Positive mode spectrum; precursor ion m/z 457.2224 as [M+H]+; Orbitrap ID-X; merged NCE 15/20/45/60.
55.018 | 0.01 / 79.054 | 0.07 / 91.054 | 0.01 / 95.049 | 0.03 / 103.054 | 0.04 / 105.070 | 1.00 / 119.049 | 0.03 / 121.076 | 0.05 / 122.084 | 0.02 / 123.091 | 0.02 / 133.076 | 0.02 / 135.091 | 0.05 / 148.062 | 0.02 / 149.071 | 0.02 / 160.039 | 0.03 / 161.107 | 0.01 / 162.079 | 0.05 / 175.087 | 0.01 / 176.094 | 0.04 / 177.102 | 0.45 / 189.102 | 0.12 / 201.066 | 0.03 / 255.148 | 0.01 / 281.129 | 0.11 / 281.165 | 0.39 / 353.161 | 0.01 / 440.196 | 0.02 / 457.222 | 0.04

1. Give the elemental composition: C27H28N4O3
2. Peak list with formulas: 281.129 C17H17N2O2+; 189.102 C11H13N2O+; 177.102 C10H13N2O+; 162.079 C9H10N2O+; 135.091 C8H11N2+; 121.076 C7H9N2+; 105.070 C8H9+; 79.054 C6H7+
3. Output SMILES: Cc1ccc(CNC(=O)c2cccc(CNC(=O)Nc3ccc4c(c3)CCC(=O)N4C)c2)cc1
